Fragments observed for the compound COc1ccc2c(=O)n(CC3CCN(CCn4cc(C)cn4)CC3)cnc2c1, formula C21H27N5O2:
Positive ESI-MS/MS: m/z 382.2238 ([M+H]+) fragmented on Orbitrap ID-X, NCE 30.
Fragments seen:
382.2233 ... 9, 300.1704 ... 44, 206.1649 ... 100, 124.1119 ... 18
